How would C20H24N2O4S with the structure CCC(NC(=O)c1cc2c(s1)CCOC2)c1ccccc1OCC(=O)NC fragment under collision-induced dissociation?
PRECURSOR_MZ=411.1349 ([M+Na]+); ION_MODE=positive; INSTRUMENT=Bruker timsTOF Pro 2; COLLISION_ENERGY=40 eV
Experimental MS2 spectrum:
411.1372 100
382.1293 30
381.1240 48
339.0885 43
324.0662 25
311.0634 10
311.0579 27
278.1160 11
228.1016 16
225.0812 13
219.0314 15
218.0342 12
211.0652 9
206.0253 16
205.0135 12
172.0765 15
172.0724 60
172.0335 12
